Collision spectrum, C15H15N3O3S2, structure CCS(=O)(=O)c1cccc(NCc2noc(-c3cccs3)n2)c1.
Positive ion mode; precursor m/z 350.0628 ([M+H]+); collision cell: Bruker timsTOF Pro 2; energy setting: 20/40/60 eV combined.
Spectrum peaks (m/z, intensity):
78.047:21 104.050:133 105.058:456 110.991:254 119.061:51 130.053:53 146.072:165 170.028:309 198.060:999 223.054:25 257.063:178
CCS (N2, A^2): 250.7
